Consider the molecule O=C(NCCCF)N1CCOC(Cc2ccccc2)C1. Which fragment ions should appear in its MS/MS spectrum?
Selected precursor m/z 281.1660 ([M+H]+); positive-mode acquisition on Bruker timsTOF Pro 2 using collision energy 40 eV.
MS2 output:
-----
74.061 (6)
91.055 (100)
115.055 (7)
117.071 (24)
178.124 (13)
-----
CCS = 162.3
